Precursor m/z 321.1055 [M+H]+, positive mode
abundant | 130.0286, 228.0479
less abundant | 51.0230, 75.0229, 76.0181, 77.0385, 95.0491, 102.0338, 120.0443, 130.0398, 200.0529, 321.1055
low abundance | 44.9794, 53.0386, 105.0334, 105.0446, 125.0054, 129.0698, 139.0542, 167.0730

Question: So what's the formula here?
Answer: C19H16N2OS
Question: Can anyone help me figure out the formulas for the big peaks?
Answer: 228.0479 C13H10NOS+, 130.0286 C8H4NO+, 120.0443 C7H6NO+, 102.0338 C7H4N+, 75.0229 C6H3+
Question: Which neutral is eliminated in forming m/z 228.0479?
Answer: C6H7N
Question: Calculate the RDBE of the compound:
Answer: 13
Question: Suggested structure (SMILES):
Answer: Cc1ccc(C2Nc3ccccc3C(=O)N2c2ccccc2)s1
Question: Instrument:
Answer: Orbitrap ID-X, MSn scans merged into one pseudo-MS2
Question: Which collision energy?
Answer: merged NCE 15/20/40/60
